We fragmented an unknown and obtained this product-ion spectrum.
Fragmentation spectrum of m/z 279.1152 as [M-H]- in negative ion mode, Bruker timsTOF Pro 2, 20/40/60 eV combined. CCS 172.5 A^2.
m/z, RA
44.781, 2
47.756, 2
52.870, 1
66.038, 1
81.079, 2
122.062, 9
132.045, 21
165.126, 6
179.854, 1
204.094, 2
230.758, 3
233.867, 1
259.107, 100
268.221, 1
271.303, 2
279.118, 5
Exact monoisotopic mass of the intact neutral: 280.1223
Elemental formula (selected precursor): C14H16FN2O3-
Which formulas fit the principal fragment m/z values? 259.107 C14H15N2O3-; 132.045 C8H6NO-
Assignment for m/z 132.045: C8H6NO-
Losses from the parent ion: FH (hydrogen fluoride) to 259.107
Which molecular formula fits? C14H17FN2O3
Determine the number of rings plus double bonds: 7
What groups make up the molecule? amide, alcohol, benzene ring, pyrrolidine, aryl fluoride
Q: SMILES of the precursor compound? CC(=O)Nc1ccc(C(=O)N2CCCC2CO)cc1F
